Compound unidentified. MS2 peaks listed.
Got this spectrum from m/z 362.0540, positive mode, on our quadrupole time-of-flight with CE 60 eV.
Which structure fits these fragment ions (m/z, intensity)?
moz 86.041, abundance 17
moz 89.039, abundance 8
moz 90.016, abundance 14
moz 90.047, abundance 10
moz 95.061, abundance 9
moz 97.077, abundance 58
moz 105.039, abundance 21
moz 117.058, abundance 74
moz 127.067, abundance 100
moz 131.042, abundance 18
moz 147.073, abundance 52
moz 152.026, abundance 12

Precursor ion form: [M+H]+. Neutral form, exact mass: 361.0463. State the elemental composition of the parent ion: C14H15ClF2N3O2S+. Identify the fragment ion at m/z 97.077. C5H9N2+. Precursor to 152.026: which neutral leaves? C6H8F2N2O2S. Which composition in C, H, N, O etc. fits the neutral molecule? C14H14ClF2N3O2S. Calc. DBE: 8. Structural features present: sulfonamide; benzene ring; pyrazole; aryl chloride. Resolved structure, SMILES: Cc1nn(C)c(S(=O)(=O)N2Cc3cccc(Cl)c3C2)c1C(F)F.
